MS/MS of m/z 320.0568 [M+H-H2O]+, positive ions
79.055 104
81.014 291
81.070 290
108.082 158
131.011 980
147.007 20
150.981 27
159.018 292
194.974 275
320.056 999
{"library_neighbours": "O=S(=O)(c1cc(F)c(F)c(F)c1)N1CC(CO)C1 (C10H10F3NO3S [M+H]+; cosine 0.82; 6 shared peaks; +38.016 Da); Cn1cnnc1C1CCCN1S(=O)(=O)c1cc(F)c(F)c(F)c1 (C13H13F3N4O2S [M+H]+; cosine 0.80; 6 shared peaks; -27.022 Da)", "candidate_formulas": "C19H7N5O2 (+0.3 ppm), C13H14F3NO4S (+1.6 ppm), C10H16Cl2F3N3O2 (+8.7 ppm); 94 CHNOPSFCl formulas within 10 ppm", "formula": "C13H14F3NO4S", "precursor_ion": "C13H13F3NO3S+", "smiles": "O=C(O)C1CCC(NS(=O)(=O)c2cc(F)c(F)c(F)c2)CC1", "instrument": "Bruker timsTOF Pro 2", "collision_energy": "20/40/60 eV combined", "ccs": "165.2"}
